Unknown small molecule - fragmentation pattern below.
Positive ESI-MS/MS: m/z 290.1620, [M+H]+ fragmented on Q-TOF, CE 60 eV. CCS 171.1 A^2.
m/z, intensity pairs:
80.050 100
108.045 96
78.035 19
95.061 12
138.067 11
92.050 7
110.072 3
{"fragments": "138.067 C6H8N3O+; 108.045 C6H6NO+; 95.061 C5H7N2+; 92.050 C6H6N+; 80.050 C5H6N+; 78.035 C5H4N+", "formula": "C14H19N5O2", "rdbe": "8", "smiles": "c1cnc(OCC)c(CNC(=O)Nc2c(C)n[nH]c2C)c1"}
